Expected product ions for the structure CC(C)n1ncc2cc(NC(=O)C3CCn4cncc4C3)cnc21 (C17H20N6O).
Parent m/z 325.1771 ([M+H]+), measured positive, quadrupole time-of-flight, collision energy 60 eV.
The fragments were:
m_z = np.array([77.039, 80.050, 81.046, 92.051, 93.045, 93.058, 94.066, 104.050, 107.061, 119.061, 121.077, 133.051, 134.059, 135.067, 149.072, 161.047, 161.083, 283.131])
abundance = np.array([24, 2, 32, 3, 2, 3, 39, 21, 5, 11, 100, 12, 2, 9, 5, 2, 3, 7])
annotation = ["", "C5H6N+", "C4H5N2+", "C6H6N+", "C5H5N2+", "C6H7N+", "C6H8N+", "C7H6N+", "C6H7N2+", "C7H7N2+", "C7H9N2+", "C6H5N4+", "C8H8NO+", "C6H7N4+", "C8H9N2O+", "C7H5N4O+", "C8H9N4+", "C14H15N6O+"]
